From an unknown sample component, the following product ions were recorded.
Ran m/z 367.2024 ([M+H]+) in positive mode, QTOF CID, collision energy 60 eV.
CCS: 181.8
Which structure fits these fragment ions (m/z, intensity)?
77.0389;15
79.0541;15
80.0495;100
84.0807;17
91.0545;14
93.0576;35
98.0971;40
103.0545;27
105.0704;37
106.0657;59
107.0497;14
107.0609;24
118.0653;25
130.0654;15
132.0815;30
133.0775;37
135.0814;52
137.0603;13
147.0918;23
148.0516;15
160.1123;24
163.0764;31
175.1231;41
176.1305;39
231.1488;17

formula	C22H26N2O3
smiles	COc1ccc2c(c1)CC(C(=O)N1CCCCCC1c1ccncc1)CO2
